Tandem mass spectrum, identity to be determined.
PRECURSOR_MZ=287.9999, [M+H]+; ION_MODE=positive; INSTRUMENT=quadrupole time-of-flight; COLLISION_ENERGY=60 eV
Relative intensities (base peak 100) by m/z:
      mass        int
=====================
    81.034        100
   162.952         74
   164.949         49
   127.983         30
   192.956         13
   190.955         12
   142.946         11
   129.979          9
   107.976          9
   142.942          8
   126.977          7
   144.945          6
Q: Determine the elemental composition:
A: C12H8Cl2FNO2
Q: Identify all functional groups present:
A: amide; benzene ring; furan; aryl fluoride; aryl chloride
Q: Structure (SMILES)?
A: O=C(NCc1ccco1)c1cc(F)c(Cl)cc1Cl
